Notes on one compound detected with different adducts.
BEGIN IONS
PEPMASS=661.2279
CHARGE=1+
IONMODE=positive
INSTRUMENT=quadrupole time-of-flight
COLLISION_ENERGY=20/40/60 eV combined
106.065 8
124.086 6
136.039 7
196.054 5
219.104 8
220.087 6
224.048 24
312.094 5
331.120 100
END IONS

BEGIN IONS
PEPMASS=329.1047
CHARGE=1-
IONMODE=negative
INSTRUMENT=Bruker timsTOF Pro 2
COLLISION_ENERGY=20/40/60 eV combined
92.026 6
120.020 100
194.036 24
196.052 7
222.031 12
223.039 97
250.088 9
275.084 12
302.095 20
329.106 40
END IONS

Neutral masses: 330.1103 from 661.2279 as [2M+H]+; 330.1120 from 329.1047 as [M-H]-.
Molecular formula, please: C19H14N4O2
Fragment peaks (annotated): from the [2M+H]+ precursor, 331.120 C19H15N4O2+, 136.039 C7H6NO2+, 106.065 C7H8N+
Compound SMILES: Cc1ccc(NC(=O)c2cccc(Oc3cnc(C#N)cn3)c2)cc1
